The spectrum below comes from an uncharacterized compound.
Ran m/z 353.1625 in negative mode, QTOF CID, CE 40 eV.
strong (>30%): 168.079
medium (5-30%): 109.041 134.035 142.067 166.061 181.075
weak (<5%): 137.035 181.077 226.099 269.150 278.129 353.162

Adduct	[M-H]-
Formula	C19H22N4O3
Smiles	COC1CC(c2nc(C)no2)N(C(=O)CCc2ccc3[nH]ccc3c2)C1
